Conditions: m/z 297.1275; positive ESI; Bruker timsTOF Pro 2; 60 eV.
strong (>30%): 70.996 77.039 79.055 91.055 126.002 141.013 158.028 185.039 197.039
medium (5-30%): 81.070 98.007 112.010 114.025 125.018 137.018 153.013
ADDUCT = [M+H]+
CANDIDATE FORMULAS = C14H20N2O3S (+2.6 ppm), C13H22ClFO4 (+3.9 ppm), C12H22FO5P (+4.5 ppm), C16H18F2O3 (-7.4 ppm); 32 CHNOPSFCl formulas within 10 ppm
FORMULA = C14H20N2O3S
FRAGMENTS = 158.028 C6H8NO2S+; 79.055 C6H7+; 77.039 C6H5+
SMILES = COC(=O)c1sc(NCC2CCC(C3CC3)O2)nc1C
